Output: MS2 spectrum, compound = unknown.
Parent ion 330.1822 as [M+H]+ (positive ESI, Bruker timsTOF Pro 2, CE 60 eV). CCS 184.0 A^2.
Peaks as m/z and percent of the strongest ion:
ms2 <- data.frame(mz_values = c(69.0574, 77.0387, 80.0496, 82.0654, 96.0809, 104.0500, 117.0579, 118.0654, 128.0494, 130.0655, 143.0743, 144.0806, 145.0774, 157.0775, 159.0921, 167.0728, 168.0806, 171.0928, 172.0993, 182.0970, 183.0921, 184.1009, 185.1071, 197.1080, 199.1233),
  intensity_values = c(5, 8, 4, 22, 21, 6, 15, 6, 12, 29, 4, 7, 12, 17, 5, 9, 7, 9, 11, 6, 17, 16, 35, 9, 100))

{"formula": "C18H23N3O3", "smiles": "CC(C)c1nn(-c2ccccc2)cc1CNC(=O)C(C)(C)C(=O)O"}
